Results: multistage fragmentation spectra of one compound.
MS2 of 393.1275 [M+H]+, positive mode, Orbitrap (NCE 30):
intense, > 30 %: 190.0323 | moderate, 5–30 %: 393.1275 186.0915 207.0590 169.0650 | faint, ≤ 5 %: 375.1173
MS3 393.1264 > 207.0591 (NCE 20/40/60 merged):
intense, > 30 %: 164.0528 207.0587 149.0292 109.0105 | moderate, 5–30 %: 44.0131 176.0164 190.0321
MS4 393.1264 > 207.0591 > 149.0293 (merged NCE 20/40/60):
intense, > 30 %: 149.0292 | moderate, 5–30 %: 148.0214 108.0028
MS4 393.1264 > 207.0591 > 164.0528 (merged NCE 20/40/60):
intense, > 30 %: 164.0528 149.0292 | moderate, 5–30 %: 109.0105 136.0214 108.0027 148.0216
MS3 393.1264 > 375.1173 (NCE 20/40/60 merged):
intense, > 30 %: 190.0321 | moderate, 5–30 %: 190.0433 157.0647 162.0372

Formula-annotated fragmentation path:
C22H21N2O3S+ -(C12H10O2)-> C10H11N2OS+ -(C2H4NO)-> C8H7NS+
C22H21N2O3S+ -(C12H10O2)-> C10H11N2OS+ -(CHNO)-> C9H10NS+
C22H21N2O3S+ -(H2O)-> C22H19N2O2S+
- Formula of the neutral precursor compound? C22H20N2O3S
- Can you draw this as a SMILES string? CCc1nc2ccc(C(=O)N3CCC4(CC3)OC(=O)c3ccccc34)cc2s1
